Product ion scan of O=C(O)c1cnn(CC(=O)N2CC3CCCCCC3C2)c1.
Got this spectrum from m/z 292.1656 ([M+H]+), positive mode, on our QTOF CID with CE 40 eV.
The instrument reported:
add_peak(152.144, 100); add_peak(125.035, 65); add_peak(81.070, 17); add_peak(138.128, 16); add_peak(140.144, 12); add_peak(180.139, 6); add_peak(292.166, 6); add_peak(274.156, 5); add_peak(81.045, 5); add_peak(67.055, 5); add_peak(109.102, 4)
